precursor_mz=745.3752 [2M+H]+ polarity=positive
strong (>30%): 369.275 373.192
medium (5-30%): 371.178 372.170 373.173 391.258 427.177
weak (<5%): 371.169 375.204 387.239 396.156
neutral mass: 372.1838
formula: C24H24N2O2
fragments: 373.192 C24H25N2O2+
smiles: O=C(c1c[nH]c(=O)c2ccccc12)N1CC(c2ccccc2)C2CCCCC21
name: 4-(3-phenyl-octahydro-1H-indole-1-carbonyl)-1,2-dihydroisoquinolin-1-one
instrument: Bruker timsTOF Pro 2
collision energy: 20 eV
ccs: 275.5
